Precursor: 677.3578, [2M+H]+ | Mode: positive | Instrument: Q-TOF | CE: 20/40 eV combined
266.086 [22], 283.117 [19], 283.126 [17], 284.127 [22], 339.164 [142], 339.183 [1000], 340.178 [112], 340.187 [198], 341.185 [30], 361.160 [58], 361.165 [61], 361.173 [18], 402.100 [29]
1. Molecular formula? C19H22N4O2
2. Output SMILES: CCC(C)NC(=O)c1ccc(NC(=O)c2ccnc(C3CC3)n2)cc1
